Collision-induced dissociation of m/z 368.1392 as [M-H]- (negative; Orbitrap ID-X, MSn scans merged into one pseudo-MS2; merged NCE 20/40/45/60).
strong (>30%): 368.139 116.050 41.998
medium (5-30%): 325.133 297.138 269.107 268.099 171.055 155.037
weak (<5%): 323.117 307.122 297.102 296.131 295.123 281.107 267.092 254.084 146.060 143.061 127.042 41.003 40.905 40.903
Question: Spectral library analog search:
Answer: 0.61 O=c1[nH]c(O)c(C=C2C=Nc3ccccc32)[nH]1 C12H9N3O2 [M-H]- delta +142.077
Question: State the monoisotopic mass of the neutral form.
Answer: 369.1477
Question: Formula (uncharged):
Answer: C23H19N3O2
Question: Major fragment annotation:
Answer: 325.133 C22H17N2O-, 297.138 C21H17N2-, 155.037 C10H5NO-, 116.050 C8H6N-, 41.998 CNO-
